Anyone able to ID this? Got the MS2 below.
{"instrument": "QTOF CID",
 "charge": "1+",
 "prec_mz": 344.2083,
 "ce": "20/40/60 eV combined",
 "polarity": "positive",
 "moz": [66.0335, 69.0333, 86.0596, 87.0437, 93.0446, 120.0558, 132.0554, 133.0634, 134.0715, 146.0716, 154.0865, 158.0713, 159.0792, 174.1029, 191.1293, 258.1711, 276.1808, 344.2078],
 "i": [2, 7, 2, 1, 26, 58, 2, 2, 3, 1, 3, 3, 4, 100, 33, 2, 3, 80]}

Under [M+H]+, neutral M equals 344.2083 - 1.0073 = 343.2010 Da.
Mass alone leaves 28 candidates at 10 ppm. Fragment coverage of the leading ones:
C18H25N5O2 +0.6 ppm, 100%
C16H24F3N5 +7.7 ppm, 96%
C13H23F2N9 -10.0 ppm, 97%
In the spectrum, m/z 154.0865 is attributed to C8H12NO2+ from C18H25N5O2, which C13H23F2N9 cannot reproduce.
Since C18H25N5O2 explains more fragment intensity than any rival, it was chosen (+0.6 ppm, RDBE 9).
Annotated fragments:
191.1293 C10H15N4+, loss of C8H11NO2
174.1029 C10H12N3+, loss of C8H14N2O2
120.0558 C6H6N3+, loss of C12H20N2O2
93.0446 C5H5N2+, loss of C13H21N3O2
69.0333 C4H5O+, loss of C14H21N5O
Pieces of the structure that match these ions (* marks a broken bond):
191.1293 *NC(c1nnc2ccccn12)C(C)C
174.1029 *C(c1nnc2ccccn12)C(C)C
120.0558 *c1nnc2ccccn12
69.0333 *C(=O)C1CC1
Candidate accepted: CC(C)C(NC(=O)CCCNC(=O)C1CC1)c1nnc2ccccn12, C18H25N5O2.
